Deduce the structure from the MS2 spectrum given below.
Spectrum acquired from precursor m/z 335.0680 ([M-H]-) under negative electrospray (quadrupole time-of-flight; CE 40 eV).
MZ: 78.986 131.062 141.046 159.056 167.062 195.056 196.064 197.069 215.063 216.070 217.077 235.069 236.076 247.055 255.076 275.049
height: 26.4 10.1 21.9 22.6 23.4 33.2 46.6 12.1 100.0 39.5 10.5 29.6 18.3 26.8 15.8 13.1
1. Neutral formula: C13H15F3N2O3S
2. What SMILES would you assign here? CS(=O)(=O)N1CCc2c(NC(=O)CCC(F)(F)F)cccc21
3. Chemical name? 4,4,4-trifluoro-N-(1-methanesulfonyl-2,3-dihydro-1H-indol-4-yl)butanamide
